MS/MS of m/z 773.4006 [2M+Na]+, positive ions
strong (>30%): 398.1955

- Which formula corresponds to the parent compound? C22H25N5O
- Exercise: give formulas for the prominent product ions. 398.1955 C22H25N5NaO+
- Instrument: Bruker timsTOF Pro 2
- Energy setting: 20 eV
- CCS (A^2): 270.9
